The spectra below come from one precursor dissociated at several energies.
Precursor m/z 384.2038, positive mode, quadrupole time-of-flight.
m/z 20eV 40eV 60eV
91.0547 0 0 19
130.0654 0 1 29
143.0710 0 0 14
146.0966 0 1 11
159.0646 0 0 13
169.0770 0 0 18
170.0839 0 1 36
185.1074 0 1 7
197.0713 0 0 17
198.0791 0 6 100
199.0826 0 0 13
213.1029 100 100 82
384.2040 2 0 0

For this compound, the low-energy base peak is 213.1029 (C13H13N2O+) and the high-energy base peak is 198.0791 (C10H8N5+).
Adduct: [M+H]+
Formula: C20H25N5O3
Smiles: CCc1c(C(=O)N(C)Cc2nc(CCOC)no2)cnn1-c1ccccc1C
